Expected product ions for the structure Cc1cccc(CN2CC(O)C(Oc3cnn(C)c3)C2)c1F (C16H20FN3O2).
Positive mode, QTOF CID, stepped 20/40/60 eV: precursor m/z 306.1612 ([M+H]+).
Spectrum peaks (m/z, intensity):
strong (>30%): 123.061 [C8H8F+] 306.162 [C16H21FN3O2+]
medium (5-30%): 103.055 77.039
weak (<5%): 221.109 192.119 [C12H15FN+] 152.088 [C9H11FN+] 97.045 [C6H6F+]
Ion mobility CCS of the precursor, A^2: 173.7
